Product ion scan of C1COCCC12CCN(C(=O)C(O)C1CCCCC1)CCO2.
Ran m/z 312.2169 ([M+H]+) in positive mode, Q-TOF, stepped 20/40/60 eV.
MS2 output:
67.0547 : 0.064 (C5H7+)
74.0604 : 0.792 (C3H8NO+)
77.0393 : 0.053 (C6H5+)
79.0546 : 0.053 (C6H7+)
81.0702 : 0.137 (C6H9+)
93.0705 : 0.063 (C7H9+)
95.0864 : 0.210 (C7H11+)
172.1336 : 0.166 (C9H18NO2+)
202.1440 : 0.339 (C10H20NO3+)
214.1438 : 0.120 (C11H20NO3+)
294.2073 : 0.089 (C17H28NO3+)
312.2172 : 1.000 (C17H30NO4+)
